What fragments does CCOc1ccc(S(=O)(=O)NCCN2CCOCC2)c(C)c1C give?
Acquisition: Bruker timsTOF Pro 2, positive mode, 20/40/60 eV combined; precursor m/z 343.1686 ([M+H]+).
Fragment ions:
strong (>30%): 343.1692 [C16H27N2O4S+]
medium (5-30%): 77.0389 [C6H5+] 79.0546 [C6H7+] 91.0550 [C7H7+] 93.0705 [C7H9+] 100.0764 [C5H10NO+] 105.0707 [C8H9+] 114.0921 [C6H12NO+] 121.1019 [C9H13+] 134.0734 [C9H10O+] 137.0607 149.0969 [C10H13O+] 193.0647 213.0585 [C10H13O3S+]
weak (<5%): 120.0574 [C8H8O+] 131.0863 [C10H11+]
